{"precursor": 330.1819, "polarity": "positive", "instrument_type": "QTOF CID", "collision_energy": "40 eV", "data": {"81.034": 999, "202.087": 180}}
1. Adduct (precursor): [M+H]+
2. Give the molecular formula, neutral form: C18H23N3O3
3. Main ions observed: 202.087 C12H12NO2+, 81.034 C5H5O+
4. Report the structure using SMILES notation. Cc1cc(C(=O)NC2CCCCNC2=O)c(C)n1Cc1ccco1
